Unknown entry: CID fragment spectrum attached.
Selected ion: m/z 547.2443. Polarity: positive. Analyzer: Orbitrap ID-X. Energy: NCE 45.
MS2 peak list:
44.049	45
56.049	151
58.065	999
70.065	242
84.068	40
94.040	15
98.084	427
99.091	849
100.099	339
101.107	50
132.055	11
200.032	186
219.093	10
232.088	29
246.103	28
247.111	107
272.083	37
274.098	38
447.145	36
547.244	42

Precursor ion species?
[M+H]+
Monoisotopic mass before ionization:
546.2355
Precursor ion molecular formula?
C30H30F3N6O+
Determine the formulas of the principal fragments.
99.091 C5H11N2+; 98.084 C5H10N2+; 58.065 C3H8N+
m/z 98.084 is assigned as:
C5H10N2+
Which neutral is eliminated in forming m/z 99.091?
C25H19F3N4O
Provide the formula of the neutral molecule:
C30H29F3N6O
Compute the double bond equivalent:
18
Which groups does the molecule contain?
amide; tertiary amine; benzene ring; piperazine; pyrazole; pyrimidine; trifluoromethyl
Canonical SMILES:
CCc1ccc(C(=O)Nc2cc(CN3CCN(C)CC3)cc(C(F)(F)F)c2)cc1C#Cc1cnc2ccnn2c1
